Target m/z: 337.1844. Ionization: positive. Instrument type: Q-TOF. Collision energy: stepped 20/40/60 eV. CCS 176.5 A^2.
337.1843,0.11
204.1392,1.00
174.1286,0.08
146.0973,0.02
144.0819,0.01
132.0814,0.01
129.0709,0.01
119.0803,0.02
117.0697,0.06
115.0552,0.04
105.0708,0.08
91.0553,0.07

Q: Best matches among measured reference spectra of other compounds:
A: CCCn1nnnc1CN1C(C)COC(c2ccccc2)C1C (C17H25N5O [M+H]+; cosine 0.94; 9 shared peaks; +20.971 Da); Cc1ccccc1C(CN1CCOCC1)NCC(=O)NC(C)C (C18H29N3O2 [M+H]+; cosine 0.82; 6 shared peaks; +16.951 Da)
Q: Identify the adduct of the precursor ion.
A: [M+H]+
Q: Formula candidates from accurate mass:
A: C17H22F2N4O (+2.8 ppm), C11H25ClN8O2 (-5.3 ppm), C16H24N4O4 (-7.8 ppm); 29 CHNOPSFCl formulas within 10 ppm
Q: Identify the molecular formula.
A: C17H22F2N4O
Q: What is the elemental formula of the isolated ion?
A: C17H23F2N4O+
Q: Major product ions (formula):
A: 204.1392 C13H18NO+, 117.0697 C9H9+
Q: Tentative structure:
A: C1(c2ccccc2)OCC(C)N(Cc2ncnn2CC(F)F)C1C
Q: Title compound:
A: 4-{[1-(2,2-difluoroethyl)-1H-1,2,4-triazol-5-yl]methyl}-3,5-dimethyl-2-phenylmorpholine
